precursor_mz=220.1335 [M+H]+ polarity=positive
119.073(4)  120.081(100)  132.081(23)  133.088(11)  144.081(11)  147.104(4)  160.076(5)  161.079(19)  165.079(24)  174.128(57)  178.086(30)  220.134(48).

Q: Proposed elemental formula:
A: C13H17NO2
Q: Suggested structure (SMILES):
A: C=C(C)CNc1ccc(C(C)C(=O)O)cc1
Q: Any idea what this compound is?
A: alminoprofen
Q: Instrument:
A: Orbitrap ID-X
Q: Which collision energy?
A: merged NCE 20/30/60
